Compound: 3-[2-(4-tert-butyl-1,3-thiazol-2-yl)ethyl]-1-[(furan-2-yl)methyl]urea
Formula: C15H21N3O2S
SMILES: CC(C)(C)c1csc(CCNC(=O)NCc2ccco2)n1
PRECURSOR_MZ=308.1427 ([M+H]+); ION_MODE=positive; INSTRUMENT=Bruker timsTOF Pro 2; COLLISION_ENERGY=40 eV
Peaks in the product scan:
m/z 81.034 13 [C5H5O+] / 152.054 4 [C8H10NS+] / 153.061 17 [C8H11NS+] / 155.077 9 [C8H13NS+] / 156.085 19 [C8H14NS+] / 168.085 100 [C9H14NS+] / 170.082 5 / 185.111 2 [C9H17N2S+] / 211.091 56 [C10H15N2OS+] / 213.087 4
Collision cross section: 172.7
